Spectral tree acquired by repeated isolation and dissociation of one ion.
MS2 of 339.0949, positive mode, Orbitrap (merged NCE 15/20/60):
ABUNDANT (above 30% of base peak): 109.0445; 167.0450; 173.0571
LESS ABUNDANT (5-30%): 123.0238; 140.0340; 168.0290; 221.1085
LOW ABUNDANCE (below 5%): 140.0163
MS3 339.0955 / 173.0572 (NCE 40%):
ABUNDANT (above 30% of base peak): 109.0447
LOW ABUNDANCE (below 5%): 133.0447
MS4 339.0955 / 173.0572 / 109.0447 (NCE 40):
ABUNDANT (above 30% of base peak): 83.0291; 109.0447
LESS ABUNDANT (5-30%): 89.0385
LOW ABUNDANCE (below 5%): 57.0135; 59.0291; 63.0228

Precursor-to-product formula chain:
C16H14F3N2O3+, minus C7H6N2O3 gives C9H8F3+
{"adduct": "[M+H]+", "formula": "C16H13F3N2O3", "smiles": "c1cccc(C(CC(F)(F)F)NC(=O)c2ccc(C(=O)O)cn2)c1"}
